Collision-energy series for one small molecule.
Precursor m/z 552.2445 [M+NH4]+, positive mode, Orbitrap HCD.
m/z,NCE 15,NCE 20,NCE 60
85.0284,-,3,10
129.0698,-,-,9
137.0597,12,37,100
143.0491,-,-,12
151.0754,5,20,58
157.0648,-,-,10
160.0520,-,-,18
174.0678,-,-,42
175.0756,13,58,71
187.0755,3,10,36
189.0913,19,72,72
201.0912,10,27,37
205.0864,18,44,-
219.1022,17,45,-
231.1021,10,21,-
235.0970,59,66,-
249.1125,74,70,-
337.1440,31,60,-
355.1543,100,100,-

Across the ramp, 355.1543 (C21H23O5+) is the base peak at the low end and 137.0597 (C8H9O2+) at the high end.
What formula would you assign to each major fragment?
355.1543 C21H23O5+; 337.1440 C21H21O4+; 249.1125 C14H17O4+; 235.0970 C13H15O4+; 231.1021 C14H15O3+; 219.1022 C13H15O3+; 205.0864 C12H13O3+; 201.0912 C13H13O2+
Formula:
C27H34O11
Compound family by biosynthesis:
Shikimates and Phenylpropanoids / Lignans
Tentative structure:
COc1ccc(C2OCC3C(c4ccc(OC5OC(CO)C(O)C(O)C5O)c(OC)c4)OCC23)cc1OC
Identity:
Phillyrin
